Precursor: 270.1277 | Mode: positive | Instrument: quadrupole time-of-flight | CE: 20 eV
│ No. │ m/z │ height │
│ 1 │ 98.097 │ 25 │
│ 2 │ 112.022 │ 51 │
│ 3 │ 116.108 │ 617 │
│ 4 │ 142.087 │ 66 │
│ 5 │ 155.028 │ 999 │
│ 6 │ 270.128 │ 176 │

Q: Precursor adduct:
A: [M+H]+
Q: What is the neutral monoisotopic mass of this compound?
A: 269.1198
Q: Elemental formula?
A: C12H19N3O2S
Q: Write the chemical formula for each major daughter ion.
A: 155.028 C6H7N2OS+; 142.087 C7H12NO2+; 116.108 C6H14NO+
Q: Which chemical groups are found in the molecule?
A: alcohol; urea; piperidine; thiazole
Q: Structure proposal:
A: O=C(NCCc1nccs1)N1CCCC(CO)C1
